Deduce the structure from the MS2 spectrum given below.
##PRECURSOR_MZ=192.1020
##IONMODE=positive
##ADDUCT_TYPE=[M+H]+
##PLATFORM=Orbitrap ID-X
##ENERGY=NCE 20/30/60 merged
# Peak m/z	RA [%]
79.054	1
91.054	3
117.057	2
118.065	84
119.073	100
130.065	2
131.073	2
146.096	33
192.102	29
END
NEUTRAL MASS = 191.0946
PRECURSOR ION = C11H14NO2+
FRAGMENTS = 146.096 C10H12N+, 119.073 C8H9N+, 118.065 C8H8N+, 91.054 C7H7+
NEUTRAL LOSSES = CH2O2 (formic acid (or H2O + CO)) to 146.096, C3H6O2 (C3H6O2 (methyl acetate or propionic acid)) to 118.065
DIAGNOSTIC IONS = 91.054 = benzyl/tropylium
FORMULA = C11H13NO2
RDBE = 6
GROUPS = carboxylic acid, aniline nitrogen, benzene ring
NAME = 2-(2,3-dihydro-1H-indol-1-yl)propanoic acid
SMILES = CC(C(=O)O)N1CCc2ccccc21
